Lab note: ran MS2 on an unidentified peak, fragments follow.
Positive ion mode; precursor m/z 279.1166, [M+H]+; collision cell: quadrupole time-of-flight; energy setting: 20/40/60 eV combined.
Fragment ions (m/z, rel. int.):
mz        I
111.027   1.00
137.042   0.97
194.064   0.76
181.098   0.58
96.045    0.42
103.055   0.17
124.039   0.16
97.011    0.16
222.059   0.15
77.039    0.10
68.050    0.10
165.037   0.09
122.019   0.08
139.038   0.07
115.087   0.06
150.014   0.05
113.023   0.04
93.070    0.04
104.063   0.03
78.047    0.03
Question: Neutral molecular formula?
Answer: C14H18N2O2S
Question: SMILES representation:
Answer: s1c(C)ccc1C1CC1C(=O)NCC(=O)NC1CC1
